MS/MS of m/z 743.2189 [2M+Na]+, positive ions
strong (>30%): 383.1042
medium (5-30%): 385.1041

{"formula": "C18H20N2O4S", "instrument": "Bruker timsTOF Pro 2", "collision_energy": "stepped 20/40/60 eV", "ccs": "254.7"}
